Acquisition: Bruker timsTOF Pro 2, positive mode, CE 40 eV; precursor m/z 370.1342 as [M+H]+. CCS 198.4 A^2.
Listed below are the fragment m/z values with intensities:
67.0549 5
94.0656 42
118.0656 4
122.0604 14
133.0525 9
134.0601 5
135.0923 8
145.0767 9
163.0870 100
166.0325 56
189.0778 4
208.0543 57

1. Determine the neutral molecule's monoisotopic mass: 369.1259
2. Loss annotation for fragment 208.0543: C9H10N2O
3. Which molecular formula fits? C18H19N5O2S
4. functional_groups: amide, methoxy, benzene ring, pyrimidine
5. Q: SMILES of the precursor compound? COc1ccc(-c2nsc(NC(=O)c3cnc(C)nc3C(C)C)n2)cc1
